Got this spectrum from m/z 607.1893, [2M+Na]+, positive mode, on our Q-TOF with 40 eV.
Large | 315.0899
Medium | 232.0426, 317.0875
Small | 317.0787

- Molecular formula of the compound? C13H16N4O2S
- Any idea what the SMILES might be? Cc1ccc(S(=O)(=O)Cc2nnnn2C2CC2)cc1C
